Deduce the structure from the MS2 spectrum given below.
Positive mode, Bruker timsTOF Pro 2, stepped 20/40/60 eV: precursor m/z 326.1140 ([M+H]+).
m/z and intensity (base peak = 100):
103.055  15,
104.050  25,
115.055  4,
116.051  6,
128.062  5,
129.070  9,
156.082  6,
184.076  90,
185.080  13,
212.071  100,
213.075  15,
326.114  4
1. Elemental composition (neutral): C17H15N3O4
2. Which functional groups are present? ester, benzene ring
3. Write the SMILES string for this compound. c1ccccc1-c1nc(C(=O)OCc2nonc2C)c(C2CC2)o1
4. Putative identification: (4-methyl-1,2,5-oxadiazol-3-yl)methyl 5-cyclopropyl-2-phenyl-1,3-oxazole-4-carboxylate
